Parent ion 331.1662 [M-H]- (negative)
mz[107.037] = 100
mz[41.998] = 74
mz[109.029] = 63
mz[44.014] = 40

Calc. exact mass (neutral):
332.1736
Which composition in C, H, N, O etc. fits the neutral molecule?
C18H24N2O4
Which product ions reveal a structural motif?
41.998 = cyanate
Candidate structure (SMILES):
CCCCOc1ccc(NC(=O)NCCC(O)c2ccoc2)cc1
Instrument:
Orbitrap ID-X
Energy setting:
60% (normalized)
